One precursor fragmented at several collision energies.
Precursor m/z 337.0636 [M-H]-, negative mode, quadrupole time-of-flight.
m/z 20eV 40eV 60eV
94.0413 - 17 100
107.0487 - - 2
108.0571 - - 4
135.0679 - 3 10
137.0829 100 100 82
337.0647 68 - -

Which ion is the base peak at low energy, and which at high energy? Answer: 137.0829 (C6H9N4-) and 94.0413 (C4H4N3-), respectively.
Formula	C15H16Cl2N4O
Smiles	CC(C(=O)N1CCC(c2nnc[nH]2)C1)c1ccc(Cl)c(Cl)c1
